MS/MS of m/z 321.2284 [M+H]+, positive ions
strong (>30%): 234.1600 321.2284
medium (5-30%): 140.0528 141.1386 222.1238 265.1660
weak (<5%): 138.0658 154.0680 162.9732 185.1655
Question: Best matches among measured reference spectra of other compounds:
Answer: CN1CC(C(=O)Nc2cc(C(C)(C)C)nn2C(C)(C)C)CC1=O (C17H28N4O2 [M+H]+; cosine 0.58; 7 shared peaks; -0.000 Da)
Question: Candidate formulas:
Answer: C17H28N4O2 (-0.3 ppm), C12H29ClN8 (+2.4 ppm), C16H32O6 (+3.9 ppm), C14H29FN4O3 (-3.9 ppm), C10H25FN10O (+4.5 ppm); 7 CHNOPSFCl formulas within 5 ppm
Question: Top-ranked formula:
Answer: C17H28N4O2
Question: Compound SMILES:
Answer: C1CCN(Cc2n[nH]c3c2COCC3)C(CN2CCOCC2)C1
Question: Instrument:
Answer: Orbitrap ID-X
Question: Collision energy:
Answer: 20% (normalized)
